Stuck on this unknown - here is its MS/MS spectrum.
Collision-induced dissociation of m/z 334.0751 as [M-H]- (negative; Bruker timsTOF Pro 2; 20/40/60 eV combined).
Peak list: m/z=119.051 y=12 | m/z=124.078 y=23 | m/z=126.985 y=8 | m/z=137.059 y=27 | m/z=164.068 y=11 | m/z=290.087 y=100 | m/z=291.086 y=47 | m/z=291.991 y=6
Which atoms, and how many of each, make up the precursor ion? C16H16NO5S-
Annotated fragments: 290.087 C15H16NO3S-; 137.059 C8H9O2-; 124.078 C7H10NO-
Ion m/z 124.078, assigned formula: C7H10NO-
What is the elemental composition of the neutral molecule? C16H17NO5S
What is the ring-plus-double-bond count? 9
Which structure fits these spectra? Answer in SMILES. C(=O)(c1ccc(C(=O)O)s1)N1CCOCC1c1ccc(CC)o1
